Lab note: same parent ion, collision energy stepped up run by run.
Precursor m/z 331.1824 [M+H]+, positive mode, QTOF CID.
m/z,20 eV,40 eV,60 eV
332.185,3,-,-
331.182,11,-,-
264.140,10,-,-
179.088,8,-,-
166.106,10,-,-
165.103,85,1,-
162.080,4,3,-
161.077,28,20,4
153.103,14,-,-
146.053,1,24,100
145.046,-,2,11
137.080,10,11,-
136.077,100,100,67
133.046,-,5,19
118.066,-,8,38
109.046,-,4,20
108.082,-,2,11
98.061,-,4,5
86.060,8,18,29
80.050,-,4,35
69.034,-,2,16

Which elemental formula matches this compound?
C19H23FN2O2
Propose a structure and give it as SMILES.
O=C(CCCn1cccc1)NCC1CCOC1c1ccc(F)cc1
